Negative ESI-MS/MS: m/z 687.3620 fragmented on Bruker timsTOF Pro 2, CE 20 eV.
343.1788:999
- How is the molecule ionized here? [2M-H]-
- Assigned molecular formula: C18H24N4O3
- Peak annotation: 343.1788 C18H23N4O3-
